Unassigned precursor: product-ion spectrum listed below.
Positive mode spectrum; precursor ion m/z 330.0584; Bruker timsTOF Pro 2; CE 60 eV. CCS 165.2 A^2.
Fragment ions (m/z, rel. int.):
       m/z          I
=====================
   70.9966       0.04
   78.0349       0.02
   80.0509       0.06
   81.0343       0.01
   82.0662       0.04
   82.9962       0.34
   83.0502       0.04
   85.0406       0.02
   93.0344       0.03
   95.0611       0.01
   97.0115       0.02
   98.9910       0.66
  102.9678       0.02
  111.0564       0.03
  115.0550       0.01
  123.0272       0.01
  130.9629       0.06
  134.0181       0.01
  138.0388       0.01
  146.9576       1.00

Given [M+H]+, one obtains M = 330.0584 - 1.0073 = 329.0511 Da.
Only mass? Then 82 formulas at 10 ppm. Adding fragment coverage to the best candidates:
C9H16FN3O5S2 -1.3 ppm, 100%
C12H15N3O4S2 +2.2 ppm, 100%
C9H11ClF3N5O3 +2.6 ppm, 100%
C8H11F3N5O4P +3.2 ppm, 100%
Fragment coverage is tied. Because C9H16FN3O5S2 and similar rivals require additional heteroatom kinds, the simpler C12H15N3O4S2 is chosen (+2.2 ppm; RDBE 7).
Interpreting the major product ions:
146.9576 C4H3O2S2+, loss of C8H13N3O2
130.9629 C4H3OS2+, loss of C8H13N3O3
82.9962 C4H3S+, loss of C8H13N3O4S
82.0662 C5H8N+, loss of C7H8N2O4S2
80.0509 C5H6N+, loss of C7H10N2O4S2
Annotated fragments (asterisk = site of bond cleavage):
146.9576 *S(=O)(=O)c1cccs1
82.9962 *c1cccs1
Compound: s1cccc1S(=O)(=O)NCC1CCC(c2nc(C)no2)O1; Formula: C12H15N3O4S2
